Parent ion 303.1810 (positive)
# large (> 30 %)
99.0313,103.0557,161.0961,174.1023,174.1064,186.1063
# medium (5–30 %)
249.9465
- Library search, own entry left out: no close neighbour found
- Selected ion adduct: [M+H-CH3OH]+
- Molecular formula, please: C17H26N4O3
- Give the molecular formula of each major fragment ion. 174.1023 C10H12N3+
- Candidate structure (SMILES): COC(OC)C(C)NC(=O)CCc1c(C)nc2cc(C)nn2c1C
- MS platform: Bruker timsTOF Pro 2
- CE: 60 eV
- CCS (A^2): 169.4
